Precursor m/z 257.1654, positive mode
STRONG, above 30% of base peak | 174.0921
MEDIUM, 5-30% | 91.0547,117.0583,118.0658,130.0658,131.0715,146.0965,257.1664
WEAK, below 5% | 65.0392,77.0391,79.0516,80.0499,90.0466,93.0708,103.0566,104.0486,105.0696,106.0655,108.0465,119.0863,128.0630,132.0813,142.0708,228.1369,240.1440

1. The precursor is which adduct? [M+H-H2O]+
2. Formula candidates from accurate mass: C16H22N2O2 (+2.0 ppm), C14H27O3P (-4.0 ppm), C15H27ClO2 (-4.6 ppm), C11H23ClN6 (+5.2 ppm), C11H22F4N2O (+6.8 ppm); 8 CHNOPSFCl formulas within 10 ppm
3. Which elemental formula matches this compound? C16H22N2O2
4. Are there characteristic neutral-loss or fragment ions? 91.0547 = benzyl/tropylium; 77.0391 = phenyl
5. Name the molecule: 1-[3-({[(1-hydroxycyclobutyl)methyl]amino}methyl)phenyl]pyrrolidin-2-one
6. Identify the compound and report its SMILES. O=C1CCCN1c1cccc(CNCC2(O)CCC2)c1
7. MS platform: Bruker timsTOF Pro 2
8. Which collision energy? 20/40/60 eV combined
9. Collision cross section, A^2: 162.5
